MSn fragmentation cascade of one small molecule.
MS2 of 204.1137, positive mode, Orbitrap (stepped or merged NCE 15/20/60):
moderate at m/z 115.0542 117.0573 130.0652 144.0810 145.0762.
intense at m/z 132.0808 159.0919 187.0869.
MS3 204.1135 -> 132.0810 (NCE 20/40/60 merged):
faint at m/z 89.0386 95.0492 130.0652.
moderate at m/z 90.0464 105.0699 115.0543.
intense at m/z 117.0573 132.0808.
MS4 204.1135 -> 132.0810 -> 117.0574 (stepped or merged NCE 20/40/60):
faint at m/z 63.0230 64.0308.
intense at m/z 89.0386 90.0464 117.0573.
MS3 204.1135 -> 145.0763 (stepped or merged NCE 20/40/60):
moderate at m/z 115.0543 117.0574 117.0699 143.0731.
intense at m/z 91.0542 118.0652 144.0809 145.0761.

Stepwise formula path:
C11H14N3O+ -(C2H4N2O)-> C9H10N+ -(CH3)-> C8H7N+
C11H14N3O+ -(C2H5NO)-> C9H9N2+
Adduct	[M+H]+
Formula	C11H13N3O
Smiles	c1[nH]c2ccccc2c1CC(N)C(N)=O
Name	L-Tryptophanamide
